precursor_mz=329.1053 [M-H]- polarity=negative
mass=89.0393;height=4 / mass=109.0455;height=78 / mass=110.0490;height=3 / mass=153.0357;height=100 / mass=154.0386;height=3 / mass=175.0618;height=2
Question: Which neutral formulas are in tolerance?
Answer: C16H15FN4O3 (-0.7 ppm), C13H16F2N4O4 (-4.2 ppm), C14H15ClN8 (+5.3 ppm), C12H11FN10O (+7.4 ppm); 64 CHNOPSFCl formulas within 10 ppm
Question: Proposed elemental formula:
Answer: C16H15FN4O3
Question: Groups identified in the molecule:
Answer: ester; benzene ring; pyrimidine; aryl fluoride
Question: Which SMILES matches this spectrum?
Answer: Cc1cc(F)ccc1C(=O)OCCc1c(C)[nH]c2ncnn2c1=O
Question: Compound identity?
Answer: 2-{5-methyl-7-oxo-4H,7H-[1,2,4]triazolo[1,5-a]pyrimidin-6-yl}ethyl 4-fluoro-2-methylbenzoate
Question: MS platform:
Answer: Bruker timsTOF Pro 2
Question: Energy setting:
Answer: 20/40/60 eV combined
Question: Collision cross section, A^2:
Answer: 176.3
